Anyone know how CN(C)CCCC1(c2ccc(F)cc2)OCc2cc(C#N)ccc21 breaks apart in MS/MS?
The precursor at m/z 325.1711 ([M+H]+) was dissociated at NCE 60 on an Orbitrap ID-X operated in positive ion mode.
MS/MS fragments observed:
masses: [58.0650,109.0446,116.0493,166.0649,227.0726,234.0709,246.0711,247.0786]
heights: [10,100,15,8,8,13,7,10]
